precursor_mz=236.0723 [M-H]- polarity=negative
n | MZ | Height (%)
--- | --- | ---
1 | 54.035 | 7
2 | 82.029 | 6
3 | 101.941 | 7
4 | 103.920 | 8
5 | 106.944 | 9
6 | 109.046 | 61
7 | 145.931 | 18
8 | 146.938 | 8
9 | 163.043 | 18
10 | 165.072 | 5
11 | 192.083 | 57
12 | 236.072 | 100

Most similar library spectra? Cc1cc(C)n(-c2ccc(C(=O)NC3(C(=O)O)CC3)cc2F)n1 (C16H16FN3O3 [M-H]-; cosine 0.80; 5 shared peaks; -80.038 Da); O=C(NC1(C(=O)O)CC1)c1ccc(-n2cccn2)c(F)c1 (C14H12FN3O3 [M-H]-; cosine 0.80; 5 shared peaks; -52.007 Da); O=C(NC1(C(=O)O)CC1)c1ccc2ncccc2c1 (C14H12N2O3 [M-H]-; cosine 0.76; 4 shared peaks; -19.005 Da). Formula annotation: C12H12FNO3. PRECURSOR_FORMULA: C12H11FNO3-. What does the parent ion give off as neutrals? CO2 (carbon dioxide) to 192.083. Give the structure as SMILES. Cc1cc(F)cc(C(=O)NC2(C(=O)O)CC2)c1. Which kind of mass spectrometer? Orbitrap ID-X. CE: 20% (normalized).
